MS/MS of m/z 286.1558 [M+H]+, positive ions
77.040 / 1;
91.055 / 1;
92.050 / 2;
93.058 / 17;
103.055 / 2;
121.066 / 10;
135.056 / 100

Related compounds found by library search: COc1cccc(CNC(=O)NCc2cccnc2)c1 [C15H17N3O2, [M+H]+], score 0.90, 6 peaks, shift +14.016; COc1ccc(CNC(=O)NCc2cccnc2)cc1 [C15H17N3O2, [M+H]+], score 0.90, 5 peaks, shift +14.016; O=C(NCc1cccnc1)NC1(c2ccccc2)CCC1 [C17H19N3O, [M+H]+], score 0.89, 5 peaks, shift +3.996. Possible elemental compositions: C16H19N3O2 (+2.8 ppm), C9H16FN9O (+8.2 ppm), C13H23N3O2S (-9.0 ppm); 21 CHNOPSFCl formulas within 10 ppm. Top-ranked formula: C16H19N3O2. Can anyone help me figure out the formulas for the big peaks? 135.056 C7H7N2O+; 121.066 C8H9O+; 93.058 C6H7N+. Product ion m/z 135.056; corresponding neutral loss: C9H13NO. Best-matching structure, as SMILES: CC(c1cccc(O)c1)N(C)C(=O)NCc1cccnc1. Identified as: 1-[1-(3-hydroxyphenyl)ethyl]-1-methyl-3-[(pyridin-3-yl)methyl]urea. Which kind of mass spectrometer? Bruker timsTOF Pro 2. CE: 40 eV. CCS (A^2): 162.8.
